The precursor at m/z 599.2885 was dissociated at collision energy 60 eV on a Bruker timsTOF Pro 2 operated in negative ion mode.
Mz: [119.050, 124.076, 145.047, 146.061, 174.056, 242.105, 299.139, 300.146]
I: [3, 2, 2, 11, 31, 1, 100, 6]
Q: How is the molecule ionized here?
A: [2M-H]-
Q: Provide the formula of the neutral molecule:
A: C17H20N2O3
Q: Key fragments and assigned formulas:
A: 299.139 C17H19N2O3-; 174.056 C10H8NO2-; 146.061 C9H8NO-
Q: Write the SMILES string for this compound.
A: CC(NC(=O)CC1C=CCC1)c1ccc2c(c1)NC(=O)CO2
Q: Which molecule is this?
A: 2-(cyclopent-2-en-1-yl)-N-[1-(3-oxo-3,4-dihydro-2H-1,4-benzoxazin-6-yl)ethyl]acetamide
